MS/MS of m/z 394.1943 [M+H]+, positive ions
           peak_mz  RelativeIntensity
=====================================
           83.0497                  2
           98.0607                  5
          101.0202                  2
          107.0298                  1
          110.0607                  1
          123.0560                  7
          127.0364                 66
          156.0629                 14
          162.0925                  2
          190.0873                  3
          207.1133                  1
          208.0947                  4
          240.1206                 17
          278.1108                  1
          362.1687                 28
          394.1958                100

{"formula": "C20H25F2N3O3", "precursor_ion": "C20H26F2N3O3+", "fragments": "362.1687 C19H22F2N3O2+; 240.1206 C13H16F2NO+; 208.0947 C12H12F2N+; 156.0629 C8H8F2N+; 127.0364 C7H5F2+", "neutral_losses": "CH4O (methanol) to 362.1687", "smiles": "COC1(c2nc(C3CCOCC3)no2)CCN(Cc2cc(F)ccc2F)CC1", "instrument": "Bruker timsTOF Pro 2", "collision_energy": "20/40/60 eV combined", "ccs": "198.4"}
